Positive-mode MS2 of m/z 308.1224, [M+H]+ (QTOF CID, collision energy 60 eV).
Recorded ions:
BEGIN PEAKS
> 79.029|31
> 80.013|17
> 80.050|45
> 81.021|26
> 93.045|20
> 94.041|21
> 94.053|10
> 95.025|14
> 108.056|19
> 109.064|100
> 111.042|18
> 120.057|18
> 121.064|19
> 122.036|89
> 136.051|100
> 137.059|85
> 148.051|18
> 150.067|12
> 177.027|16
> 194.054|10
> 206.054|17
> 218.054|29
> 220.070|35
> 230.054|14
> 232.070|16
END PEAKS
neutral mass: 307.1144
precursor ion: C12H17F3N3O3+
fragments: 220.070 C8H9F3N3O+; 80.050 C5H6N+; 79.029 C4H3N2+
neutral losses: C4H8O2 (C4H8O2) to 220.070
formula: C12H16F3N3O3
rdbe: 5
groups: methoxy; aniline nitrogen; morpholine; trifluoromethyl
smiles: COCC1CN(c2ccc(OCC(F)(F)F)nn2)CCO1
